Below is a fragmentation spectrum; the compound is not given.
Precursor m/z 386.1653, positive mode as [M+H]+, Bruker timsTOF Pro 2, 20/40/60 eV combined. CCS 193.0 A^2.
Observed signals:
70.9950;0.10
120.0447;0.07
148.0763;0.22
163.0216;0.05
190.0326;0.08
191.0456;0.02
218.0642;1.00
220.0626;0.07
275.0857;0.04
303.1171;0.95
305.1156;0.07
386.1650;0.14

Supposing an [M+H]+ ion, M works out to 386.1653 - 1.0073 = 385.1580 Da.
88 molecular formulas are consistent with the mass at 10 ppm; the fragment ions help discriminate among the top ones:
C16H24FN5O3S -0.9 ppm, 100%
C19H23N5O2S +2.0 ppm, 100%
C16H21F2N5O4 +4.8 ppm, 100%
C16H21F2N5O4 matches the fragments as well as C19H23N5O2S; still, the formula is C19H23N5O2S (+2.0 ppm, RDBE 11).
Main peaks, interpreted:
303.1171 C16H19N2O2S+, loss of C3H5N3
275.0857 C14H15N2O2S+, loss of C5H9N3
218.0642 C12H12NOS+, loss of C7H12N4O
190.0326 C10H8NOS+, loss of C9H16N4O
Give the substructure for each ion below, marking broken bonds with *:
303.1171 *C1COCCN1Cc1csc(-c2ccc(OCC)cc2)n1
218.0642 *Cc1csc(-c2ccc(OCC)cc2)n1
Annotated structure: 4-{[2-(4-ethoxyphenyl)-1,3-thiazol-4-yl]methyl}-3-(1-methyl-1H-1,2,4-triazol-5-yl)morpholine (C19H23N5O2S), CCOc1ccc(-c2nc(CN3CCOCC3c3ncnn3C)cs2)cc1
